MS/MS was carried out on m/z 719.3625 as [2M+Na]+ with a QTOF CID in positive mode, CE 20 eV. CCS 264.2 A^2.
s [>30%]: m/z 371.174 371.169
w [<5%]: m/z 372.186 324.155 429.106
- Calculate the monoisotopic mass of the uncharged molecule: 348.1849
- Best-fit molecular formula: C19H25FN2O3
